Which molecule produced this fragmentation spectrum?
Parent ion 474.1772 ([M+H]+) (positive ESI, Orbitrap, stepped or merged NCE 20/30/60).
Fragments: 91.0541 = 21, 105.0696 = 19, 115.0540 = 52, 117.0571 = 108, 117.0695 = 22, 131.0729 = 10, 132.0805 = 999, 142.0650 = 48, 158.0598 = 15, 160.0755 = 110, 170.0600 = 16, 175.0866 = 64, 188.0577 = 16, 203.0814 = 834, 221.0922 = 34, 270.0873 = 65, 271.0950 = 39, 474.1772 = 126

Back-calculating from [M+H]+, 474.1772 - 1.0073 yields a neutral mass of 473.1699 Da.
Got 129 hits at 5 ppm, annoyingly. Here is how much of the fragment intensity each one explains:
C25H23N5O5 0.0 ppm, 100%
C16H25FN9O5P -0.2 ppm, 100%
C23H25F2N5O2S +0.5 ppm, 100%
C17H25ClFN9O4 -0.6 ppm, 100%
Rather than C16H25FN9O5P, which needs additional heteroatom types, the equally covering C25H23N5O5 is selected (0.0 ppm, RDBE 17).
Annotated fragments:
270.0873 C14H12N3O3+, loss of C11H12N2O2
203.0814 C11H11N2O2+, loss of C14H13N3O3
160.0755 C10H10NO+, loss of C15H14N4O4
132.0805 C9H10N+, loss of C16H14N4O5
117.0571 C8H7N+, loss of C17H17N4O5
Fragment-to-structure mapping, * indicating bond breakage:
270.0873 *NC(=O)c1cc(-c2cc(C)oc2C)nc2onc(C)c12
203.0814 *Cc1cccc(C2(C)NC(=O)NC2=O)c1
Hence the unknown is Cc1cc(-c2cc(C(=O)NCc3cccc(C4(C)NC(=O)NC4=O)c3)c3c(C)noc3n2)c(C)o1, corresponding to C25H23N5O5.
